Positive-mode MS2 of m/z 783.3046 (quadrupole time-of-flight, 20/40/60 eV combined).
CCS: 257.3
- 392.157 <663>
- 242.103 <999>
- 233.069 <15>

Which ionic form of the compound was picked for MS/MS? [2M+H]+
Neutral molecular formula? C17H21N5O6
What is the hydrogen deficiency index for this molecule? 10
Which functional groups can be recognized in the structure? ester, amide, alcohol, methoxy, pyridine, piperidine, imidazole
Structure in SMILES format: COC(=O)C1CC(O)CN(C(=O)CCC(=O)Nc2ccc3[nH]c(=O)[nH]c3n2)C1
